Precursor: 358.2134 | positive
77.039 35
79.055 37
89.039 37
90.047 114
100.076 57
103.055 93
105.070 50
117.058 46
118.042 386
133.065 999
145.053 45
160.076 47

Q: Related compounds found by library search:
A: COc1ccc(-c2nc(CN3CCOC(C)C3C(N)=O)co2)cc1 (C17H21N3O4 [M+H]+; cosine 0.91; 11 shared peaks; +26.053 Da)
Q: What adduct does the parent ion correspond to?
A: [M+H]+
Q: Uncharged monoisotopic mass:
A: 357.2052
Q: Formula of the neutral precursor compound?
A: C20H27N3O3
Q: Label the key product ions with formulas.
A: 105.070 C8H9+; 100.076 C5H10NO+; 90.047 C7H6+
Q: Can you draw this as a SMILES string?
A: COc1ccc(-c2nc(CN3CCC(CN4CCOCC4)C3)co2)cc1
Q: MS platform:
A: Bruker timsTOF Pro 2
Q: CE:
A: 60 eV
Q: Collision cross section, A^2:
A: 184.2
